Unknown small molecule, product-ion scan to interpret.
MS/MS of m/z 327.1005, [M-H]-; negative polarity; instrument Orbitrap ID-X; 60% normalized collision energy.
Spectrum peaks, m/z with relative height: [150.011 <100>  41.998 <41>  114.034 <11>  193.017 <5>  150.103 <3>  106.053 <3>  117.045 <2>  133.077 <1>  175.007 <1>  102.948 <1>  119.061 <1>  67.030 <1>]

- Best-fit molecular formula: C17H17ClN4O
- SMILES: O=C(c1cc2cc(Cl)ccc2[nH]1)N1CCCCC1c1ncc[nH]1
